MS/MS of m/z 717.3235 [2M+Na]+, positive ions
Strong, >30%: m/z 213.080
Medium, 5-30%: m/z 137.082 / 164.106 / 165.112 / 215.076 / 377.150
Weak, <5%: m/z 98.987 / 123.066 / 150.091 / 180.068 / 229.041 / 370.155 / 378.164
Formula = C18H25N3O2S
Fragments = 229.041 C10H10N2NaOS+
Smiles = CCC(C)(C)NC(=O)C(C)S(=O)Cc1ccc(-n2cccn2)cc1
Instrument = Bruker timsTOF Pro 2
Collision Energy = 60 eV
Ccs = 266.0
